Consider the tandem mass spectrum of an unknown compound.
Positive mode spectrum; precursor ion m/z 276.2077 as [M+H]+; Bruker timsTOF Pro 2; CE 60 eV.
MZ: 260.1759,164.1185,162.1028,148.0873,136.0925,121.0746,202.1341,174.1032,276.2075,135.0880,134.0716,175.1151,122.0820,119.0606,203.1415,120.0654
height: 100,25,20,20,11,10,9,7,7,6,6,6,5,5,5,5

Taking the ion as [M+H]+, the neutral mass is 276.2077 - 1.0073 = 275.2004 Da.
Note: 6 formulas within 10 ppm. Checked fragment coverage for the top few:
C13H26FN3O2 -1.8 ppm, 42%
C16H25N3O +2.4 ppm, 82%
C14H30NO2P -3.6 ppm, 78%
C15H30ClNO -4.2 ppm, 78%
C9H22FN9 +8.0 ppm, 55%
Scoring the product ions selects C16H25N3O (mass error +2.4 ppm, RDBE 6).
Assigned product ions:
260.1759 C15H22N3O+, loss of CH4
202.1341 C12H16N3+, loss of C4H10O
174.1032 C10H12N3+, loss of C6H14O
164.1185 C9H14N3+, loss of C7H12O
162.1028 C9H12N3+, loss of C7H14O
148.0873 C8H10N3+, loss of C8H16O
134.0716 C7H8N3+, loss of C9H18O
122.0820 C7H10N2+, loss of C9H16NO
121.0746 C7H9N2+, loss of C9H17NO
Putative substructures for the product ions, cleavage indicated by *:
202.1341 *C1(*)CCN(c2cc(C)nc(C(C)C)n2)C1
148.0873 *N(*)c1cc(C)nc(C(C)C)n1
Output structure C1CC2(CCCOC2)CN1c1cc(C)nc(C(C)C)n1, formula C16H25N3O.
Mirror-image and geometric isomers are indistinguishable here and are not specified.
